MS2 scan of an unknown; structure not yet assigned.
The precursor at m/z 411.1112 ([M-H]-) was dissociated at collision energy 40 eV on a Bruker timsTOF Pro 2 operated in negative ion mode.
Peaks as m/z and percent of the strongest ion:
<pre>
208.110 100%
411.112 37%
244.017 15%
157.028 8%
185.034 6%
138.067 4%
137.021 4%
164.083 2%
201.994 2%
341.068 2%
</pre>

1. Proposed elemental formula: C18H19F3N4O2S
2. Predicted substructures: urea; benzene ring; morpholine; trifluoromethyl
3. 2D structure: CC1CN(C(=O)Nc2nnc(-c3ccc(C(F)(F)F)cc3)s2)CC(C2CC2)O1
4. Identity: 2-cyclopropyl-6-methyl-N-{5-[4-(trifluoromethyl)phenyl]-1,3,4-thiadiazol-2-yl}morpholine-4-carboxamide
